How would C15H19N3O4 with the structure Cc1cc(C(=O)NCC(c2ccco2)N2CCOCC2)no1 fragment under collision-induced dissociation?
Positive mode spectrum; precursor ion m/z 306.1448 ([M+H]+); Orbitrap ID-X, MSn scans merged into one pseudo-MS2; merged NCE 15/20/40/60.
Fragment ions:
strong (>30%): 219.077 [C11H11N2O3+] 128.034
medium (5-30%): 306.145 [C15H20N3O4+] 201.066 [C11H9N2O2+] 191.082 [C10H11N2O2+] 136.039 [C7H6NO2+] 110.024 [C5H4NO2+] 109.052 [C6H7NO+] 108.044 [C6H6NO+] 80.049 [C5H6N+] 65.038 [C5H5+] 43.018 [C2H3O+]
